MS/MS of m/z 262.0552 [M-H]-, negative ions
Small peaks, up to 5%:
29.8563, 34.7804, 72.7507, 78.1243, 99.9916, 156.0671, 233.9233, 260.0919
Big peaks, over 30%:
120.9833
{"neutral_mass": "263.0616", "candidate_formulas": "C13H11ClFN3 (-0.3 ppm), C13H13NO3S (+3.3 ppm), C14H6FN5 (+6.7 ppm), C7H14N5O2PS (+7.2 ppm); 26 CHNOPSFCl formulas within 10 ppm", "formula": "C13H13NO3S", "smiles": "NC(=O)CS(=O)(=O)Cc1cccc2ccccc12", "instrument": "Bruker timsTOF Pro 2", "collision_energy": "60 eV", "ccs": "157.9"}
